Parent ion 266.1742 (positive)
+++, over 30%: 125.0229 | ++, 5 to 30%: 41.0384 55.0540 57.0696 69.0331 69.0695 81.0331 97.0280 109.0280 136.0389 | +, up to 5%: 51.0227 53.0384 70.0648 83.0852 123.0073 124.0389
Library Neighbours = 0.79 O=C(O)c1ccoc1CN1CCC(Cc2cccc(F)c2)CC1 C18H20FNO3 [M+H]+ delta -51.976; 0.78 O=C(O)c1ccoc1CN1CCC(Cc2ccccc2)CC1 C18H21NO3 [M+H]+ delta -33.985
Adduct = [M+H]+
Neutral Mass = 265.1678
Formula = C15H23NO3
Fragments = 125.0229 C6H5O3+, 109.0280 C6H5O2+, 97.0280 C5H5O2+
Smiles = CC(C)(C)CC1CCCN1Cc1ccoc1C(=O)O
Instrument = Orbitrap ID-X
Collision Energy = NCE 60
